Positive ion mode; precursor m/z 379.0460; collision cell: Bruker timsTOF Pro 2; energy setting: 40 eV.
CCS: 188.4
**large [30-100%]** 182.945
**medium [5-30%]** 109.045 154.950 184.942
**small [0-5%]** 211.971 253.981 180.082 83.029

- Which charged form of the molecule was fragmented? [M+H]+
- Monoisotopic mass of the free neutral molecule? 378.0379
- Empirical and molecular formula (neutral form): C17H16BrFN2O2
- Key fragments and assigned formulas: 154.950 C6H4Br+; 109.045 C7H6F+
- Telltale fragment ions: 109.045 = fluorobenzyl
- Functional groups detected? amide, benzene ring, aryl fluoride, aryl bromide
- Please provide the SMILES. O=C(CCNC(=O)c1ccc(Br)cc1)NCc1ccc(F)cc1
